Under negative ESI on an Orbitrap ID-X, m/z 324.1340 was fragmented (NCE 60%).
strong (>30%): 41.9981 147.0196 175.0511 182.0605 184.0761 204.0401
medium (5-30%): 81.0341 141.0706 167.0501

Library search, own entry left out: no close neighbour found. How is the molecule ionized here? [M-H]-. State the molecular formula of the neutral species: C18H19N3O3. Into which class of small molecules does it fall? Organoheterocyclic compounds > Pyridines and derivatives > Pyridinecarboxylic acids and derivatives. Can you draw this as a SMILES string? CNC(=O)c1cc(C(=O)NC2CC2)cn(Cc2ccccc2)c1=O.
